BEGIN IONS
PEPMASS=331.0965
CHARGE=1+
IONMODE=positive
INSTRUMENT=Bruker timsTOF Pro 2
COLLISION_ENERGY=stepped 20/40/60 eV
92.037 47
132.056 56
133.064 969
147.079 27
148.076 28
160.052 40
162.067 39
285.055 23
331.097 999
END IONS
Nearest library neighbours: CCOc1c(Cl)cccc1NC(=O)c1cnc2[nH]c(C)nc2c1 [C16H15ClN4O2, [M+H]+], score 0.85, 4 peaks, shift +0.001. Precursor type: [M+H]+. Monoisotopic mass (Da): 330.0884. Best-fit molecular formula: C16H15ClN4O2. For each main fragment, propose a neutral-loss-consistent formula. 162.067 C8H8N3O+, 132.056 C7H6N3+. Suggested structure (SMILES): COc1ccc(Cl)cc1N(C)C(=O)c1cnc2[nH]c(C)nc2c1.
